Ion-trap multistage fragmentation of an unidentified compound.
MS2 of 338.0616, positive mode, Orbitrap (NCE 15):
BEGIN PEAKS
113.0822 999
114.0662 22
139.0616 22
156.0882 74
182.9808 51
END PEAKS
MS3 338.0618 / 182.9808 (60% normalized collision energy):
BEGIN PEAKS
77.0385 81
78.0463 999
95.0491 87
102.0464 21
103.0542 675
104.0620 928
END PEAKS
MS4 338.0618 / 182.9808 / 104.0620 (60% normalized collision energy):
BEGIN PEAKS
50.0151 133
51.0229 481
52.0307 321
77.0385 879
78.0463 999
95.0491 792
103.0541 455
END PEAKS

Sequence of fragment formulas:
C13H17BrN5O+, minus C5H9N5O gives C8H8Br+, minus Br gives C8H8+
adduct: [M+H]+
formula: C13H16BrN5O
smiles: Cc1nc(CNC(=O)NC(C)c2ccc(Br)cc2)n[nH]1
